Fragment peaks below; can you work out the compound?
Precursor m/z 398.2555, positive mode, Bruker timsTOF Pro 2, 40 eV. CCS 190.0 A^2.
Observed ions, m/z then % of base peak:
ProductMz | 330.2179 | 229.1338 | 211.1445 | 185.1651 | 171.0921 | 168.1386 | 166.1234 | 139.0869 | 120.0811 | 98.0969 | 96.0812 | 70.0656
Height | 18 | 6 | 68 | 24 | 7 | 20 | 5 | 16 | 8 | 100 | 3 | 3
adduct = [M+H]+
formula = C22H31N5O2
smiles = O=C(NCc1ccc(Cn2cccn2)cc1)NC1CCN(CC2CCOC2)CC1
